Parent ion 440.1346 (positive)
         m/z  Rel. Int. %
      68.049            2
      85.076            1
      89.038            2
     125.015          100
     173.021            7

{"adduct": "[M+H]+", "candidate_formulas": "C21H21ClF3N3O2 (-0.3 ppm), C17H27Cl2N3O6 (-0.8 ppm), C21H23F2NO5S (+1.9 ppm), C17H30NO6PS2 (+4.8 ppm); 120 CHNOPSFCl formulas within 5 ppm", "formula": "C21H21ClF3N3O2", "diagnostic_ions": "125.015 = chlorobenzyl", "smiles": "O=C(CNC(=O)c1cccc(C(F)(F)F)c1)NC1CCN(Cc2ccc(Cl)cc2)C1", "name": "CCR2 antagonist 4", "instrument": "Orbitrap ID-X", "collision_energy": "NCE 60"}
